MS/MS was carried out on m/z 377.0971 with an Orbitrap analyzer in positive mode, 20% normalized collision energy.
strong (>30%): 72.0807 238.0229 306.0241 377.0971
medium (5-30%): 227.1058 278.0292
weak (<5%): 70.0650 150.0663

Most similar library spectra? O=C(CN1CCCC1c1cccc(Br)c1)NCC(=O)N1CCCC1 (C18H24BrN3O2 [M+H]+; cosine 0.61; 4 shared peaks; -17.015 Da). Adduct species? [M+H]+. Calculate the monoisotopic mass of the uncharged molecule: 376.0899. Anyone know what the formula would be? C17H21BrN4O. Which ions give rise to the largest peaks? 306.0241 C13H13BrN3O+, 278.0292 C12H13BrN3+, 238.0229 C11H13BrN+, 227.1058 C13H13N3O+, 72.0807 C4H10N+, 70.0650 C4H8N+. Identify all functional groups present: amide, tertiary amine, benzene ring, pyrrolidine, pyrazole, aryl bromide. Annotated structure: CCn1cc(NC(=O)C(c2ccc(Br)cc2)N2CCCC2)cn1.
